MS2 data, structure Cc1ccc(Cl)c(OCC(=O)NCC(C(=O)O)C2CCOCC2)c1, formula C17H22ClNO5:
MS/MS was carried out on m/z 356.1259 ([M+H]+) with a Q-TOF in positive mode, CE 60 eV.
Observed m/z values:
Strong, >30%: 95.0498 [C6H7O+]	91.0550 [C7H7+]
Medium, 5-30%: 77.0396 [C6H5+]	125.0160 [C7H6Cl+]	67.0554 [C5H7+]	97.0655 [C6H9O+]	93.0705 [C7H9+]	127.0316 [C7H8Cl+]	81.0707 [C6H9+]	155.0263 [C8H8ClO+]	79.0557 [C6H7+]
Weak, <5%: 83.0503 [C5H7O+]	65.0391 [C5H5+]	89.0390 [C7H5+]	94.0660 [C6H8N+]	120.0577
